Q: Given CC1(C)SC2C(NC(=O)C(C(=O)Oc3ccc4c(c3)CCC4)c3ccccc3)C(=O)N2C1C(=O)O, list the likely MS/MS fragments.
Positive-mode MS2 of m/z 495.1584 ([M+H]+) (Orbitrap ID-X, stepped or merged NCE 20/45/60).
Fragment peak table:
mz,intensity,formula
128.053,999,C6H10NS+
157.076,732,C10H9N2+
114.037,572,C5H8NS+
160.043,555,C6H10NO2S+
495.159,551,C26H27N2O6S+
174.056,515,C10H8NO2+
156.068,267,
87.026,244,C4H7S+
100.039,219,C4H6NO2+
118.065,214,C8H8N+
333.090,210,C16H17N2O4S+
201.066,156,C11H9N2O2+
130.065,155,C9H8N+
91.054,146,C7H7+
336.123,141,C20H18NO4+
202.050,132,C11H8NO3+
